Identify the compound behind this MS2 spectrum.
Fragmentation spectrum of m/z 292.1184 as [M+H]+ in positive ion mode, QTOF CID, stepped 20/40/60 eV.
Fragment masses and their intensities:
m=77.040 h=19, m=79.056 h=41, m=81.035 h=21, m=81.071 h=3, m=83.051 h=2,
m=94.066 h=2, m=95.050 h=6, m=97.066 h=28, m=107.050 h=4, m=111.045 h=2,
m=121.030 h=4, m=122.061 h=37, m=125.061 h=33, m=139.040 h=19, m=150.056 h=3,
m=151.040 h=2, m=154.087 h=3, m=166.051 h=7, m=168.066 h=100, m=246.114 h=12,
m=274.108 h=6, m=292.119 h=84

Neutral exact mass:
291.1107
Write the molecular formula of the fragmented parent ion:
C15H18NO5+
Exercise: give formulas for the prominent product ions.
168.066 C8H10NO3+, 125.061 C7H9O2+, 122.061 C7H8NO+, 97.066 C6H9O+, 79.056 C6H7+
Fragment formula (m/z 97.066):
C6H9O+
Neutral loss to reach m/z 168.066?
C7H8O2
What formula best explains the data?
C15H17NO5
DBE:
8
Key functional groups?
carboxylic acid; amide; furan
Putative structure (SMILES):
O=C(O)C1c2ccoc2CCN1C(=O)C1CC2CCC1O2
